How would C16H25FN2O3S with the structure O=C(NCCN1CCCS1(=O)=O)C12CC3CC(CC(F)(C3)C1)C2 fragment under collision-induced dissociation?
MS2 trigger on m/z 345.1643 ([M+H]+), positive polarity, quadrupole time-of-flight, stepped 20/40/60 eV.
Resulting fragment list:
30-100% | 153.108 345.165
5-30% | 91.054 93.070 97.045 105.070 133.102 224.145
